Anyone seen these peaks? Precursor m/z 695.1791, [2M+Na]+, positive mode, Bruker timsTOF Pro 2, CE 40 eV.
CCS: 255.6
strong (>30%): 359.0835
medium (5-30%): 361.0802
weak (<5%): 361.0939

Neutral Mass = 336.0944
Formula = C16H17FN2O3S
Fragments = 359.0835 C16H17FN2NaO3S+
